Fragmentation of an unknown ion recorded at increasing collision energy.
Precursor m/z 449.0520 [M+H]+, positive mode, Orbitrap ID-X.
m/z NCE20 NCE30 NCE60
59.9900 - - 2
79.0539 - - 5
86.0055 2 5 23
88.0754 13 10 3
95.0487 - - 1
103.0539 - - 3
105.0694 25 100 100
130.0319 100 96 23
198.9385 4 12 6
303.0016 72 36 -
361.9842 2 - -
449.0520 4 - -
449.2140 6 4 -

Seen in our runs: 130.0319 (C5H8NOS+) tops the low-energy scan, 105.0694 (C8H9+) tops the high-energy scan.
- Formula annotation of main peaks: 303.0016 C15H12BrO2+, 198.9385 C7H4BrO2+, 130.0319 C5H8NOS+, 105.0694 C8H9+, 88.0754 C4H10NO+, 86.0055 C3H4NS+
- What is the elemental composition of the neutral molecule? C20H21BrN2O3S
- Resolved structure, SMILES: C1COCCN1C(=S)NC(=O)c1ccc(OCCc2ccccc2)c(Br)c1
